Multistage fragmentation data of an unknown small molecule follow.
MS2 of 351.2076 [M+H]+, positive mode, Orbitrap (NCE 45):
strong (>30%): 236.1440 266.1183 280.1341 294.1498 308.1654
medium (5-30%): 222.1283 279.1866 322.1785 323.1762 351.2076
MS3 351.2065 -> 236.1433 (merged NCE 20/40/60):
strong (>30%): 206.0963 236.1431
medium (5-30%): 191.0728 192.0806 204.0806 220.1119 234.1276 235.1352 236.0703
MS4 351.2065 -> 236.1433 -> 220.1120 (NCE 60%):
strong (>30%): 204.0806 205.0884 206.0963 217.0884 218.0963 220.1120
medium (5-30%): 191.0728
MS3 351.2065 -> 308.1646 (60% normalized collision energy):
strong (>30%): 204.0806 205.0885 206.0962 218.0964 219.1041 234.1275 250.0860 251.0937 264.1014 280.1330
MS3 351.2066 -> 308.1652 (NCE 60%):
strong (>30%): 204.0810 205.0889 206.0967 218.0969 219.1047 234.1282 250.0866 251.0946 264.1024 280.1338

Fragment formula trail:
C22H27N2O2+ -(C5H9NO2)-> C17H18N+ -(CH4)-> C16H14N+
C22H27N2O2+ -(C2H5N)-> C20H22NO2+
C22H27N2O2+ -(C2H5N)-> C20H22NO2+
Q: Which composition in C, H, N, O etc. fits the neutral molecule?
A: C22H26N2O2
Q: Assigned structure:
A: CCOC(=O)C1=CC2(CC)CCCN3CCc4c(n1c1ccccc41)C32
Q: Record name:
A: vinpocetine
Q: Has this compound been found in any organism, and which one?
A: Catharanthus roseus
